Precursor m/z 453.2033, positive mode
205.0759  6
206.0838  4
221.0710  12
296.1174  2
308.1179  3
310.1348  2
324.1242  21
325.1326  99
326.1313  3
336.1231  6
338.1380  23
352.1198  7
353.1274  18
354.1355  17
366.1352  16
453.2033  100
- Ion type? [M+H]+
- Identify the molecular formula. C26H24N6O2
- Main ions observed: 366.1352 C22H16N5O+, 354.1355 C21H16N5O+, 324.1242 C20H14N5+
- Assign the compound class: Organoheterocyclic compounds > Diazanaphthalenes > Benzodiazines
- Report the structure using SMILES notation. CC(C)NC(=O)COc1cccc(-c2nc(Nc3ccc4[nH]ncc4c3)c3ccccc3n2)c1
- Instrument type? Orbitrap ID-X
- Collision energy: NCE 20/60 merged
